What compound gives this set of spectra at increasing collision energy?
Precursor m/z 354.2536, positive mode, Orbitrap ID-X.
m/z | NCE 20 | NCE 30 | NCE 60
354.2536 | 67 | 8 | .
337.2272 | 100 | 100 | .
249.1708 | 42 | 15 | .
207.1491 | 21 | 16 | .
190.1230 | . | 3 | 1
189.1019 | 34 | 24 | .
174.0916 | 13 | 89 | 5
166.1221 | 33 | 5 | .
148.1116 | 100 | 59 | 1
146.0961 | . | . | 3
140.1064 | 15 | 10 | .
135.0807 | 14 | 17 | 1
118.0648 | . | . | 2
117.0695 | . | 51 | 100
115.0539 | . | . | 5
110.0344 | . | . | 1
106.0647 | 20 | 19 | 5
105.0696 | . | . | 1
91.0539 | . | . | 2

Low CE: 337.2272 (C22H29N2O+) most intense. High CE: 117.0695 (C9H9+) most intense.
Q: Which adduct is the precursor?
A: [M+H]+
Q: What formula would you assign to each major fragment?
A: 337.2272 C22H29N2O+; 207.1491 C12H19N2O+; 189.1019 C11H13N2O+; 174.0916 C11H12NO+; 148.1116 C10H14N+; 117.0695 C9H9+
Q: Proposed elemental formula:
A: C22H31N3O
Q: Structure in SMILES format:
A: CN(C(=O)NCC1(N)C2CC3CC(C2)CC1C3)C1Cc2ccccc2C1
